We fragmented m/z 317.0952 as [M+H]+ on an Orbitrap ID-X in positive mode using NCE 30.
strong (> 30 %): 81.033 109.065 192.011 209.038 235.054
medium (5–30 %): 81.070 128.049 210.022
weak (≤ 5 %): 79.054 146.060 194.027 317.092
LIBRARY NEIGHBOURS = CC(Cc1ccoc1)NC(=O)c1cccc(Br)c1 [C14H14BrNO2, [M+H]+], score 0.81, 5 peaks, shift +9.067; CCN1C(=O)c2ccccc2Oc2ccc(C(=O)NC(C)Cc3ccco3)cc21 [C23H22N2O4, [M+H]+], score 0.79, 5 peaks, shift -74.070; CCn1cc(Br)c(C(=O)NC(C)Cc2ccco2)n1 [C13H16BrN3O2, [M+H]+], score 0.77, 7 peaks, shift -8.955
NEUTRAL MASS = 316.0882
FORMULA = C16H16N2O3S
FRAGMENTS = 235.054 C11H11N2O2S+, 209.038 C9H9N2O2S+, 192.011 C9H6NO2S+, 128.049 C9H6N+, 109.065 C7H9O+, 81.070 C6H9+, 81.033 C5H5O+, 79.054 C6H7+
GROUPS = sulfonamide, benzene ring, pyridine, furan
SMILES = CC(Cc1ccoc1)NS(=O)(=O)c1cccc2cccnc12
